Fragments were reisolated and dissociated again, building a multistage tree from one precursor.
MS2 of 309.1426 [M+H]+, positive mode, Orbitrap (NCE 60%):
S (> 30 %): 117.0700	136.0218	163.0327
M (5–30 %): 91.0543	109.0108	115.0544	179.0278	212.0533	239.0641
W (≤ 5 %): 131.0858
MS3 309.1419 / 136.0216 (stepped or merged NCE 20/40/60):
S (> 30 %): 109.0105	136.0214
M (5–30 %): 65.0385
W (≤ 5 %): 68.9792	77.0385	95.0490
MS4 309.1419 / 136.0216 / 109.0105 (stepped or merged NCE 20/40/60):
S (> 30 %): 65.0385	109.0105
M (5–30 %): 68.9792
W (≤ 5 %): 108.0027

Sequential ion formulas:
C19H21N2S+, minus C12H15N gives C7H6NS+, minus CHN gives C6H5S+
Question: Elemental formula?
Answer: C19H20N2S
Question: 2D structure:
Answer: CC(C)C1CN2C(=NC1c1ccccc1)Sc1ccccc12
